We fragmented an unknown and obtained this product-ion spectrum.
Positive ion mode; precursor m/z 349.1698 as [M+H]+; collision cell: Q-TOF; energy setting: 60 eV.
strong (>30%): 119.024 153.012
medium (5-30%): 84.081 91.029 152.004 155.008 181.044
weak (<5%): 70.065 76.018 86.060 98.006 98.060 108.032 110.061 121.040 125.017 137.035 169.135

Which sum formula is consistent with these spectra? C17H24N4O2S
Output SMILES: CCSc1ccc(NC(=O)N2CCCC(N3CCCC3=O)C2)cn1
